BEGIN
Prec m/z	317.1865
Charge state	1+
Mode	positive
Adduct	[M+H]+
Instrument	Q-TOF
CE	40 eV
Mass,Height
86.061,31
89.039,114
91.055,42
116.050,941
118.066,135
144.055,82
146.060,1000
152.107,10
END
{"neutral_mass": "316.1787", "precursor_ion": "C18H25N2O3+", "fragments": "146.060 C9H8NO+, 118.066 C8H8N+, 116.050 C8H6N+, 91.055 C7H7+, 89.039 C7H5+, 86.061 C4H8NO+", "diagnostic_ions": "91.055 = benzyl/tropylium", "formula": "C18H24N2O3", "rdbe": "8", "groups": "alcohol, methoxy, tertiary amine, nitrile, benzene ring, morpholine", "smiles": "COc1ccc(C#N)cc1CN1CCOCC1C1CCCC1O"}
